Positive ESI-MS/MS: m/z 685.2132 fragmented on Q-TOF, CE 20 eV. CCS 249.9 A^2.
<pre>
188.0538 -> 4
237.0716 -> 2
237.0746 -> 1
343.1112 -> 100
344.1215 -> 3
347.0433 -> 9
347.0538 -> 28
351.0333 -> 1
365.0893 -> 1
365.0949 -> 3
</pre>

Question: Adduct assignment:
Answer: [2M+H]+
Question: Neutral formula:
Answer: C18H18N2O3S
Question: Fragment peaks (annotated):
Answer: 343.1112 C18H19N2O3S+, 188.0538 C11H10NS+
Question: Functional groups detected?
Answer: amide; lactam; phenol; thioether; benzene ring
Question: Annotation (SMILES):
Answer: c1c(C(=O)N(C)Cc2ccc(O)cc2)ccc2c1NC(=O)C(C)S2
